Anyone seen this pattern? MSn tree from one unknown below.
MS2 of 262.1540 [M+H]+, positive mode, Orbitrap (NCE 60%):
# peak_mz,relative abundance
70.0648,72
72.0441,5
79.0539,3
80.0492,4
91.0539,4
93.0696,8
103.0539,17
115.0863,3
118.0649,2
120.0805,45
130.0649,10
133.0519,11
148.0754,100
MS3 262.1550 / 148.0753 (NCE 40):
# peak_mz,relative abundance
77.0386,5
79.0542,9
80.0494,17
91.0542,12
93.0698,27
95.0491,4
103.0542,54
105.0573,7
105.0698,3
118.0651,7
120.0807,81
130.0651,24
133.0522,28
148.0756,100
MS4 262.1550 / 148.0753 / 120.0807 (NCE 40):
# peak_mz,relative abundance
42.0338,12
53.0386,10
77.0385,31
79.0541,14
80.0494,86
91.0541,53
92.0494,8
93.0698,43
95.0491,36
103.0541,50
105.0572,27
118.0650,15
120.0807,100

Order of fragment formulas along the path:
C14H20N3O2+, minus C5H10N2O gives C9H10NO+, minus CO gives C8H10N+
{"formula": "C14H19N3O2", "smiles": "O=C(NC1CCCc2[nH]c(=O)ccc21)C1CCCN1"}
